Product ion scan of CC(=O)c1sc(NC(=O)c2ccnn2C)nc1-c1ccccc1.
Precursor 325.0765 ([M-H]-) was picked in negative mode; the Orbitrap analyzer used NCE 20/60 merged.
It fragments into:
abundant (30-100%): 149.046, 325.076
less abundant (5-30%): 54.034, 81.045
low abundance (0-5%): 41.998, 107.024, 183.056
